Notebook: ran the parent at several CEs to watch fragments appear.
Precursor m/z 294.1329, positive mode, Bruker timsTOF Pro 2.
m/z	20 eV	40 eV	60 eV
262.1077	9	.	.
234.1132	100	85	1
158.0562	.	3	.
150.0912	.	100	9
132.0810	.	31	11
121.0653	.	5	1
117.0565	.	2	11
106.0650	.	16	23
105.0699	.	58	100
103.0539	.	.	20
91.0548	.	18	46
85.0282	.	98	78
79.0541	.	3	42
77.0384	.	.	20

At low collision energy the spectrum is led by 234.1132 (C13H16NO3+); at high energy, 105.0699 (C8H9+) takes over.
ADDUCT: [M+H]+
FRAGMENTS: 234.1132 C13H16NO3+, 150.0912 C9H12NO+, 132.0810 C9H10N+, 117.0565 C5H9O3+, 106.0650 C7H8N+, 105.0699 C8H9+, 103.0539 C8H7+, 91.0548 C7H7+
FORMULA: C15H19NO5
SMILES: COC(C(=O)N1CCOC(CC(=O)O)C1)c1ccccc1
